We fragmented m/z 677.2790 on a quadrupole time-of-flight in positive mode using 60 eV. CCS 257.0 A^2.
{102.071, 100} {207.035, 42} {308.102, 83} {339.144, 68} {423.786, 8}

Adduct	[2M+H]+
Formula	C16H17F3N4O
Fragments	102.071 C5H9FN+
Smiles	CNCC1CC(F)CN1C(=O)c1ccn(-c2c(F)cccc2F)n1
Name	{[(2S,4S)-1-[1-(2,6-difluorophenyl)-1H-pyrazole-3-carbonyl]-4-fluoropyrrolidin-2-yl]methyl}(methyl)amine
